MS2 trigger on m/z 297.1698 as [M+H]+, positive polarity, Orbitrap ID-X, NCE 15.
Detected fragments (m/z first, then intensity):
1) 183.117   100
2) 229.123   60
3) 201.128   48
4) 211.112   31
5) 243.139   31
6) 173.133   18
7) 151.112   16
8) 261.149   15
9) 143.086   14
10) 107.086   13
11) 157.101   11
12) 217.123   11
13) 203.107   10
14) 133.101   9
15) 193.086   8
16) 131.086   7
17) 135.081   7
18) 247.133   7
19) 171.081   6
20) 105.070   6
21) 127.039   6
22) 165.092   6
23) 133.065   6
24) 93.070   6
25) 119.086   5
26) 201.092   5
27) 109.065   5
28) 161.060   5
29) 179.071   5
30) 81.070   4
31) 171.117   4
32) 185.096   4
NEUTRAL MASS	296.1624
PRECURSOR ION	C16H25O5+
FRAGMENTS	229.123 C15H17O2+, 201.128 C14H17O+, 183.117 C14H15+
FORMULA	C16H24O5
RDBE	5
CLASS	Sesquiterpenoids
NP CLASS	Terpenoids; Sesquiterpenoids
GROUPS	ester; alcohol; methoxy
SMILES	C=CC1(C)CC(O)C(C(=C)C(=O)OC)C(O)C1C(=C)CO
NAME	METHYL 2-[4-ETHENYL-2,6-DIHYDROXY-3-(3-HYDROXYPROP-1-EN-2-YL)-4-METHYLCYCLOHEXYL]PROP-2-ENOATE
